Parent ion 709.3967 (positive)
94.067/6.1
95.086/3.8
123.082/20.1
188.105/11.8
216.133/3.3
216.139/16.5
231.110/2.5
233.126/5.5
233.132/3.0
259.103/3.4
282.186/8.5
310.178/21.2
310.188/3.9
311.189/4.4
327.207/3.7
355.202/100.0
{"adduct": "[2M+H]+", "neutral_mass": "354.1943", "formula": "C21H26N2O3", "precursor_ion": "C42H53N4O6+", "smiles": "CCC1(c2ccc(NC(=O)C3C4CCCCC43)cc2)CCC(=O)NC1=O", "name": "N-[4-(3-ethyl-2,6-dioxopiperidin-3-yl)phenyl]bicyclo[4.1.0]heptane-7-carboxamide", "instrument": "Bruker timsTOF Pro 2", "collision_energy": "60 eV", "ccs": "267.2"}
